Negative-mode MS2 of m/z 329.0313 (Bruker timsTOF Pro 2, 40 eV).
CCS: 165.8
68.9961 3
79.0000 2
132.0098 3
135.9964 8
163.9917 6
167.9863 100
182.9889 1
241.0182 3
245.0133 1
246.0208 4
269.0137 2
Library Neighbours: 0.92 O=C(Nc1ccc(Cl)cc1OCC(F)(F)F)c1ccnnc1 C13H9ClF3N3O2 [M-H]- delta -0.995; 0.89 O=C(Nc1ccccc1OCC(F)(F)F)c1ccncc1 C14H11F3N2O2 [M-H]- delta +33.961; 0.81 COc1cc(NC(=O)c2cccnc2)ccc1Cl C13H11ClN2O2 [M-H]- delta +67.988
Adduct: [M-H]-
Formula: C14H10ClF3N2O2
Smiles: N(C(=O)c1ccncc1)c1ccc(Cl)cc1OCC(F)(F)F
